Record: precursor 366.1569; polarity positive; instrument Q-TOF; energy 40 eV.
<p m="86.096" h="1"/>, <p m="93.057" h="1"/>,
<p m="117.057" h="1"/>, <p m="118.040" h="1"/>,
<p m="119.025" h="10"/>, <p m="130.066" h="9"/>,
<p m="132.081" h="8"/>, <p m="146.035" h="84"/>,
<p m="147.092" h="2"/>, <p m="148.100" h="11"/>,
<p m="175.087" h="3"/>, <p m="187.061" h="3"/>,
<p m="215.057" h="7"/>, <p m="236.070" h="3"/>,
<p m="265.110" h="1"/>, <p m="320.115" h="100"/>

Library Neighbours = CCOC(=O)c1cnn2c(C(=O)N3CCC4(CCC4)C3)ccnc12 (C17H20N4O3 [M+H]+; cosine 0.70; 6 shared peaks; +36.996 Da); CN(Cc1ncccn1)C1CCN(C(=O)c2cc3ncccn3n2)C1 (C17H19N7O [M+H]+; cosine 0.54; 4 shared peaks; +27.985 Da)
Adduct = [M+H]+
Candidate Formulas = C19H19N5O3 (+2.3 ppm), C9H17F6N9 (-4.1 ppm), C14H20ClN9O (+4.6 ppm); 70 CHNOPSFCl formulas within 10 ppm
Formula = C19H19N5O3
Smiles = C1CCN(C(=O)c2ccnc3c(C(=O)OCC)cnn23)C1c1ccncc1
